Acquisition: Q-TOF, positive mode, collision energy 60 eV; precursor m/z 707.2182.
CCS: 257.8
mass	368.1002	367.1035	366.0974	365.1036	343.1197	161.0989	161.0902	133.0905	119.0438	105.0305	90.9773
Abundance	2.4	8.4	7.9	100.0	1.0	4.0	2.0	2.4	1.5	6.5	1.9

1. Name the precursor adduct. [2M+Na]+
2. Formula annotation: C17H18N4O2S
3. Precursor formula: C34H36N8NaO4S2+
4. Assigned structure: CC(C)Cn1ncnc1CN1c2cccc3cccc(c23)S1(=O)=O
